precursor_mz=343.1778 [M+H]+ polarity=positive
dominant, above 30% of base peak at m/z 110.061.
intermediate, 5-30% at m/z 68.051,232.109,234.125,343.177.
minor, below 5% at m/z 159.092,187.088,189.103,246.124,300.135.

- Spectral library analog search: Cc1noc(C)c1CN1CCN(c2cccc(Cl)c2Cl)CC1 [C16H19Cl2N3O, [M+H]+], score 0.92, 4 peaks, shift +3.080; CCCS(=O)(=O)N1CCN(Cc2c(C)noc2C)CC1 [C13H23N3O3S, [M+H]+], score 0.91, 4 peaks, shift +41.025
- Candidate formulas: C18H22N4O3 (+3.9 ppm), C13H28F2N4S2 (-5.3 ppm), C15H26N4O3S (-6.0 ppm); 46 CHNOPSFCl formulas within 10 ppm
- Molecular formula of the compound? C18H22N4O3
- Fragment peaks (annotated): 246.124 C13H16N3O2+, 234.125 C12H16N3O2+, 232.109 C12H14N3O2+, 189.103 C11H13N2O+, 110.061 C6H8NO+, 68.051 C4H6N+
- Functional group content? amide, aniline nitrogen, benzene ring, piperazine
- Translate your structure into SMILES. Cc1noc(C)c1CNC(=O)C(=O)N1CCN(c2ccccc2)CC1
- What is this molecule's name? N-[(3,5-dimethyl-1,2-oxazol-4-yl)methyl]-2-oxo-2-(4-phenylpiperazin-1-yl)acetamide
- Which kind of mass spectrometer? Bruker timsTOF Pro 2
- Energy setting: 20 eV
